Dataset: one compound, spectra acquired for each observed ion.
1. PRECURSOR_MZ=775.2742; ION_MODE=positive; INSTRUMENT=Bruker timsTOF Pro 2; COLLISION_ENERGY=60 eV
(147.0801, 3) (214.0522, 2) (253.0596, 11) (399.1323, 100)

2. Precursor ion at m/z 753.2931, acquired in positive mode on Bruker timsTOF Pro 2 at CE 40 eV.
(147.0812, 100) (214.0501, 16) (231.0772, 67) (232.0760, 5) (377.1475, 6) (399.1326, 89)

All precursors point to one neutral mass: 376.1425 from 775.2742 as [2M+Na]+, 376.1429 from 753.2931 as [2M+H]+.
Formula	C22H20N2O4
Fragments	from the [2M+H]+ precursor, 232.0760 C16H10NO+; 231.0772 C12H11N2O3+; 214.0501 C12H8NO3+; 147.0812 C10H11O+
Name	N-(3-{[(4S)-8-methyl-3,4-dihydro-2H-1-benzopyran-4-yl]carbamoyl}phenyl)furan-2-carboxamide
Smiles	Cc1cccc2c1OCCC2NC(=O)c1cccc(NC(=O)c2ccco2)c1
